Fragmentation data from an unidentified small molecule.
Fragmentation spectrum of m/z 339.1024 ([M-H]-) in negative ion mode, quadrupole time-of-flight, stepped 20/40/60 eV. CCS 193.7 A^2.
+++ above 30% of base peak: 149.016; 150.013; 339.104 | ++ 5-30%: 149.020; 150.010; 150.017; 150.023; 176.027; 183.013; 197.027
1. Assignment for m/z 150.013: C6H4N3S-
2. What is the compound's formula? C16H16N6OS
3. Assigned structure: O=C(c1cnccn1)N1CCC(Nc2ncnc3sccc23)CC1
